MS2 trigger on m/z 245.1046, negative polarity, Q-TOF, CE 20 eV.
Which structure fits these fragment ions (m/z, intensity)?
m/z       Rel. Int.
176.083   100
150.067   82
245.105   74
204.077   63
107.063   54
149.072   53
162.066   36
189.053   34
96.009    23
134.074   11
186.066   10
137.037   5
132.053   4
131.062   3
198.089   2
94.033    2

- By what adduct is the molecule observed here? [M-H]-
- Best-fit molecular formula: C12H14N4O2
- Structure, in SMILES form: Cc1cc(CNC(=O)c2cc(C3CC3)[nH]n2)on1
